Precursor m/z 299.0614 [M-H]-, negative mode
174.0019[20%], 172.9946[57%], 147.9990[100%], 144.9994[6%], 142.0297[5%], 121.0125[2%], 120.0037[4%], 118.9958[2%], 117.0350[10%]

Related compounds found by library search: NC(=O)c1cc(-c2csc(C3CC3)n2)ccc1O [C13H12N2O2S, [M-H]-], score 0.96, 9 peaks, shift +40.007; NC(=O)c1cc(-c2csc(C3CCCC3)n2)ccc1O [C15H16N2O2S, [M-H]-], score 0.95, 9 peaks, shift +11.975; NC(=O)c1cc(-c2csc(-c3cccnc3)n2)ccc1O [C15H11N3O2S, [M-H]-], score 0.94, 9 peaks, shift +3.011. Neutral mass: 300.0681. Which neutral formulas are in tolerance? C9H15F2N2O5P (0.0 ppm), C14H12N4O2S (+1.9 ppm), C13H14ClF5 (-5.8 ppm), C16H13ClN2O2 (+7.1 ppm); 54 CHNOPSFCl formulas within 10 ppm. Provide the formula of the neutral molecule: C14H12N4O2S. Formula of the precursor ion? C14H11N4O2S-. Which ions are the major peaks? 174.0019 C9H4NOS-; 147.9990 C6H2N3S-; 144.9994 C8H3NS-. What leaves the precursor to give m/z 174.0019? C5H7N3O. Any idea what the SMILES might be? Cn1cc(-c2nc(-c3ccc(O)c(C(N)=O)c3)cs2)cn1. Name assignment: 2-hydroxy-5-[2-(1-methyl-1H-pyrazol-4-yl)-1,3-thiazol-4-yl]benzamide. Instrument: Bruker timsTOF Pro 2. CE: 60 eV. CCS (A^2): 174.7.
